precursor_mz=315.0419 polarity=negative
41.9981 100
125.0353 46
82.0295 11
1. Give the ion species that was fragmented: [M-H]-
2. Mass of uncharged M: 316.0493
3. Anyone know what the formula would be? C13H11F3N2O2S
4. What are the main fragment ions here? 125.0353 C5H5N2O2-; 41.9981 CNO-
5. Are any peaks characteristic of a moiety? 41.9981 = cyanate
6. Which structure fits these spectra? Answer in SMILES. O=c1cc(CSCc2cccc(C(F)(F)F)c2)[nH]c(=O)[nH]1
7. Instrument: Orbitrap ID-X
8. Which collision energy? NCE 60%
